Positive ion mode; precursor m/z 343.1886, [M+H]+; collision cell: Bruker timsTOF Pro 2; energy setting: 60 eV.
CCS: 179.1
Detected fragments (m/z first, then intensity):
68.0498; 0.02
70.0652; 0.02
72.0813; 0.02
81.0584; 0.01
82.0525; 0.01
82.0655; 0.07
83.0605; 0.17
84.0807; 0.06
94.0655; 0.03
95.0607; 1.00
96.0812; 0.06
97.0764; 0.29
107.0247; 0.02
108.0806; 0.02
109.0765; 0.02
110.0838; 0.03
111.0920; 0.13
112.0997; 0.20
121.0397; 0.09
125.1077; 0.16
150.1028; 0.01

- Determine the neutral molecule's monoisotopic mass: 342.1804
- Report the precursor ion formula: C17H23N6O2+
- Which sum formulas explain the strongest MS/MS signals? 112.0997 C6H12N2+, 97.0764 C5H9N2+, 95.0607 C5H7N2+
- What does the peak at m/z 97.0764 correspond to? C5H9N2+
- Loss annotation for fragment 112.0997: C11H11N4O2
- Suggest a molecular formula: C17H22N6O2
- Rings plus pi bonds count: 10
- Functional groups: tertiary amine; piperazine; furan; imidazole
- Proposed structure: CC1CN(Cc2nc(-c3ccco3)no2)CCN1Cc1nccn1C
